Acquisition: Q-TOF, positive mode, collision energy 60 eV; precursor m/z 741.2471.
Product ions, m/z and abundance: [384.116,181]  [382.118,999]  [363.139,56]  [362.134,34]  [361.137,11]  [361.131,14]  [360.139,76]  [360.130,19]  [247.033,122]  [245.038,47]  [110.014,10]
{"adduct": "[2M+Na]+", "neutral_mass": "359.1288", "formula": "C20H22ClNO3", "smiles": "CN(CC1CCOC1)C(=O)c1cccc(OCc2ccc(Cl)cc2)c1"}
